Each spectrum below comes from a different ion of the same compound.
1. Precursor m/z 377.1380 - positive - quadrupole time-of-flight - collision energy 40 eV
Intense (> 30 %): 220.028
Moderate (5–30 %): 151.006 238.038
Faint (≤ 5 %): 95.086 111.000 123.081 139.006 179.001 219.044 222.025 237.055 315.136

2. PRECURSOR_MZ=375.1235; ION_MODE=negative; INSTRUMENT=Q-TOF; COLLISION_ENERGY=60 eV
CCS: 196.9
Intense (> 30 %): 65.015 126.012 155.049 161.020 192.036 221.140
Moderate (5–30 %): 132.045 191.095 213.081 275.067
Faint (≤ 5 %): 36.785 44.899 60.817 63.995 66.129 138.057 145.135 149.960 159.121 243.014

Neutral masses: 376.1307 from 377.1380 as [M+H]+, 376.1308 from 375.1235 as [M-H]-.
Question: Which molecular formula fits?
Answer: C18H21ClN4O3
Question: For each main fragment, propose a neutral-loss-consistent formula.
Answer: from the [M-H]- precursor, 221.140 C11H17N4O-; 192.036 C9H7ClN3-; 191.095 C9H11N4O-; 65.015 C3HN2-
Question: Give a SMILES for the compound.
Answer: Cc1nc(C(=O)N2CCCCC2CCC(=O)O)nn1-c1ccccc1Cl
